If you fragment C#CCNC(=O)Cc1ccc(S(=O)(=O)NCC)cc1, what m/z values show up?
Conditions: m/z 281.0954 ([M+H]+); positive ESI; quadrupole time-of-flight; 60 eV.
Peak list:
peak, M/Z, Height [%], Annotation
1, 77.0385, 51, C6H5+
2, 79.0544, 20, C6H7+
3, 79.9802, 49, H2NO2S+
4, 89.0386, 70, C7H5+
5, 90.0467, 44, C7H6+
6, 91.0543, 85, C7H7+
7, 104.0493, 18, C7H6N+
8, 106.0655, 100, C7H8N+
9, 115.0546, 40, 
10, 116.0499, 13, C8H6N+
11, 117.0573, 15, C8H7N+
12, 118.0658, 12, C8H8N+
13, 119.0731, 33, C8H9N+
14, 134.0969, 42, 
15, 142.0650, 21, C10H8N+
16, 143.0729, 14, C10H9N+
